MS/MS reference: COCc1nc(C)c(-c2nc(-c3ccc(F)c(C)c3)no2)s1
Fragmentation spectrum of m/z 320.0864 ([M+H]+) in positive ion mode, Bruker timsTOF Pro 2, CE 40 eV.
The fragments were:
ions = {139.009: 100, 111.014: 79, 69.988: 14, 68.980: 6}
CCS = 178.8
